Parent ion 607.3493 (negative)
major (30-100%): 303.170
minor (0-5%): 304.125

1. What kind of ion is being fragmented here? [2M-H]-
2. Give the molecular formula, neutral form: C17H24N2O3
3. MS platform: Bruker timsTOF Pro 2
4. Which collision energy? 20 eV
5. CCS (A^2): 244.2
